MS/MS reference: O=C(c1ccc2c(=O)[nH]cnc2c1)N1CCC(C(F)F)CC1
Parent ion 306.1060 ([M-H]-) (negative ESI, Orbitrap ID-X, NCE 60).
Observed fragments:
93.022: 8
120.033: 5
144.033: 100 (C8H4N2O-)
145.040: 38 (C8H5N2O-)
147.020: 8
158.048: 3
160.027: 3
170.036: 2 (C9H4N3O-)
173.035: 11 (C9H5N2O2-)
188.046: 3 (C9H6N3O2-)
200.046: 10 (C10H6N3O2-)
214.062: 4 (C11H8N3O2-)
266.093: 26 (C15H12N3O2-)
286.100: 67 (C15H13FN3O2-)
304.090: 2
306.106: 48 (C15H14F2N3O2-)
